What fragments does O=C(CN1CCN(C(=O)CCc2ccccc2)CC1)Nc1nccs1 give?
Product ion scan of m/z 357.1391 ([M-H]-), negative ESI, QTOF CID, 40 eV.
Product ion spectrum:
**Tall (>30%)** 99.0028,299.1516
**Medium (5-30%)** 167.0937,225.0808
**Short (<5%)** 65.0141,148.0777,300.1639
